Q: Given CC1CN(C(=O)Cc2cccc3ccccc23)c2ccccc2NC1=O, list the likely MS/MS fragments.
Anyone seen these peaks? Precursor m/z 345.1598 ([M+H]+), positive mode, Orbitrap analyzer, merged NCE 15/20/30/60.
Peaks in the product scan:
strong (>30%): 141.070 177.102
medium (5-30%): 69.033 121.076 159.092 259.123 345.160
weak (<5%): 327.149
